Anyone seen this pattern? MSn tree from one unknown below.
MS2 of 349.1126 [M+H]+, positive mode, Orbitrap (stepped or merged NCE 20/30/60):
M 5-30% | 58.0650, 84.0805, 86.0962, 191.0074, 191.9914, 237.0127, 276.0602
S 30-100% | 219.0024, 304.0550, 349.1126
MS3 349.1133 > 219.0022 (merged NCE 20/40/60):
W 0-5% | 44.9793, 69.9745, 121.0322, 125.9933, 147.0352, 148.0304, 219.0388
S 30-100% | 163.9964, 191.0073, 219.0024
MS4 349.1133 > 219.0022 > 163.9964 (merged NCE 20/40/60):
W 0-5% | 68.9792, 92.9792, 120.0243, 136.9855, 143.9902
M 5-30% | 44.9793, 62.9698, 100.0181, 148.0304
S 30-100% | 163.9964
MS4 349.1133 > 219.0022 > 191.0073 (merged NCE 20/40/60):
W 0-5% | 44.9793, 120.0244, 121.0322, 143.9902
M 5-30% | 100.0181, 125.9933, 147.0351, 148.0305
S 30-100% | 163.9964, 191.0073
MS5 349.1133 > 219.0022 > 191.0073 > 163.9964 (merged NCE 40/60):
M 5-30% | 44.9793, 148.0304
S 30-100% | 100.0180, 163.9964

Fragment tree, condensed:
C16H18FN4O2S+ -(C6H14N2O)-> C10H4FN2OS+ -(C2HNO)-> C8H3FNS+
C16H18FN4O2S+ -(C6H14N2O)-> C10H4FN2OS+ -(CO)-> C9H4FN2S+ -(CHN)-> C8H3FNS+
Based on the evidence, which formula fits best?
C16H17FN4O2S
Predicted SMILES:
CN(C)CCCN(C(=O)c1ccno1)c1nc2ccc(F)cc2s1
